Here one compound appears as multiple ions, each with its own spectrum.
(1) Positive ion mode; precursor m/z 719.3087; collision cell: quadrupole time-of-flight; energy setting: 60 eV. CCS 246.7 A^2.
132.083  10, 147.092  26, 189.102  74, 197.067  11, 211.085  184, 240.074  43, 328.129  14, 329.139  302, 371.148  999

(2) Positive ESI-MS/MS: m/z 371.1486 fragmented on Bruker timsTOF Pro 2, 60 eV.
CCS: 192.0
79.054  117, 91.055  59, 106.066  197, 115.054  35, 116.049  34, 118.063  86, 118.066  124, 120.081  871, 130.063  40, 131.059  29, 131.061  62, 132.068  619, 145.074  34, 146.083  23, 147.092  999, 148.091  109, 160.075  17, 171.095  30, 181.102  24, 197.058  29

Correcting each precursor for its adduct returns 348.1597 from 719.3087 as [2M+Na]+; 348.1594 from 371.1486 as [M+Na]+.
{"formula": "C20H20N4O2", "fragments": "from the [2M+Na]+ precursor, 371.148 C20H20N4NaO2+; 329.139 C20H17N4O+; 211.085 C11H12N2NaO+; 189.102 C11H13N2O+", "smiles": "c1ccc2c(c1NCc1nc(-c3cccc(C)c3)no1)N(C(C)=O)CC2", "name": "1-[7-({[3-(3-methylphenyl)-1,2,4-oxadiazol-5-yl]methyl}amino)-2,3-dihydro-1H-indol-1-yl]ethan-1-one"}
